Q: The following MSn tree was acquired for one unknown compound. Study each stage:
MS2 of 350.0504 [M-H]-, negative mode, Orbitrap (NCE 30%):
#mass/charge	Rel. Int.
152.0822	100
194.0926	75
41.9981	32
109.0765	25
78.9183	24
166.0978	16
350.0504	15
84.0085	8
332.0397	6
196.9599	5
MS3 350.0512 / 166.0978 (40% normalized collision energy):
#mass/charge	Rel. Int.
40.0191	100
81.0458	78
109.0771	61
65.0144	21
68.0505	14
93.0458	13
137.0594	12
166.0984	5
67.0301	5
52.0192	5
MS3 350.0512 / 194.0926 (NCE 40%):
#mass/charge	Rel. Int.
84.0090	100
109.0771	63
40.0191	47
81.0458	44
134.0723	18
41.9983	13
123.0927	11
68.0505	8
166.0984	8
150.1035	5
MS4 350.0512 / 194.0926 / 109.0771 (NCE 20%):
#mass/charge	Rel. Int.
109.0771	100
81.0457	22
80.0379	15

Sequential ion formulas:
C15H17BrN3O2-, minus C7H5BrO gives C8H12N3O-
C15H17BrN3O2-, minus C6H5Br gives C9H12N3O2-, minus C3H3NO2 gives C6H9N2-
Question: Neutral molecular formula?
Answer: C15H18BrN3O2
Question: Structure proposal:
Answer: CCCc1cc(C(=O)NCC(O)c2cccc(Br)c2)n[nH]1
